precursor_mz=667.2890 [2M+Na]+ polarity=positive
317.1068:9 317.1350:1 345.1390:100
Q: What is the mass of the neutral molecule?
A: 322.1493
Q: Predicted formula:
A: C17H20F2N2O2
Q: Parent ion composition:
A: C34H40F4N4NaO4+
Q: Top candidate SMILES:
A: O=C1NCCCCC1NC(=O)C1(c2ccc(F)cc2F)CCC1
Q: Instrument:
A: Bruker timsTOF Pro 2
Q: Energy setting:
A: 60 eV
Q: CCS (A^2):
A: 251.7
